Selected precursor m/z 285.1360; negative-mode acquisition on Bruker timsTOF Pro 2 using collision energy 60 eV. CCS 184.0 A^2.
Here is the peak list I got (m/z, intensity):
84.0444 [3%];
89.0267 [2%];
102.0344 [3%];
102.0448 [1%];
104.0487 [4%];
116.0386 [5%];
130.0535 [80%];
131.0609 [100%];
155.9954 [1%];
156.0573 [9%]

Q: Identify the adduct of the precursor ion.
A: [M-H]-
Q: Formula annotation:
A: C15H18N4O2
Q: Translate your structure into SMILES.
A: Cc1ccc2[nH]nc(C(=O)NCCNC(=O)C3CC3)c2c1
